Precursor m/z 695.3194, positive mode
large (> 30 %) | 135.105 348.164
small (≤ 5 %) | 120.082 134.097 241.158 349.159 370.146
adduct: [2M+H]+
formula: C19H25NO3S
fragments: 348.164 C19H26NO3S+, 135.105 C9H13N+, 120.082 C8H10N+
smiles: COc1ccc(C(C)C)cc1S(=O)(=O)Nc1c(C)cc(C)cc1C
instrument: Bruker timsTOF Pro 2
collision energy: stepped 20/40/60 eV
ccs: 250.2
